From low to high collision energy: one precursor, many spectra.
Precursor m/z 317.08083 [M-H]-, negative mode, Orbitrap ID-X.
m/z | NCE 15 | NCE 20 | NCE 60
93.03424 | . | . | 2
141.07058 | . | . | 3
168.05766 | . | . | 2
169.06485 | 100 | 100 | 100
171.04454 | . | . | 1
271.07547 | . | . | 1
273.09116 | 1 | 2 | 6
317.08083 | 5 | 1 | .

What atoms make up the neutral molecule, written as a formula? C20H14O4. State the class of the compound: Benzophenones. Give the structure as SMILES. c1(-c2ccccc2)cc(C(=O)c2ccccc2C(=O)O)ccc1O. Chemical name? Fendizoic acid.
